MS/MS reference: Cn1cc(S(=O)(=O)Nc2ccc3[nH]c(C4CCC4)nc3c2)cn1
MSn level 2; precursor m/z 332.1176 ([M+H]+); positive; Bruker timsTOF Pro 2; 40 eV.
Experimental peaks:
strong (>30%): 159.080
medium (5-30%): 187.111 304.086 [C13H14N5O2S+]
weak (<5%): 132.069 [C8H8N2+] 158.071 [C9H8N3+]
CCS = 185.9
